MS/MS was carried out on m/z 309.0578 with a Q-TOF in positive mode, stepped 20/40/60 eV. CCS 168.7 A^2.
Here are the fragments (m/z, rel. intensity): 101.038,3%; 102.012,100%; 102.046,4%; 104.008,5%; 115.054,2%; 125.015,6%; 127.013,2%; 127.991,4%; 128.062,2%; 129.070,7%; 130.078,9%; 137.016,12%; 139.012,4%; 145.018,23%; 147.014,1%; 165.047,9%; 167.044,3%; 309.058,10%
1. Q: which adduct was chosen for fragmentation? [M+H]+
2. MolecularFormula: C13H13ClN4OS
3. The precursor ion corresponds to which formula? C13H14ClN4OS+
4. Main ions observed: 145.018 C3H5N4OS+; 137.016 C8H6Cl+; 102.012 C2H4N3S+
5. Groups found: urea, benzene ring, aryl chloride
6. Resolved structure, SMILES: c1cc(Cl)ccc1C1(NC(=O)Nc2cnns2)CCC1
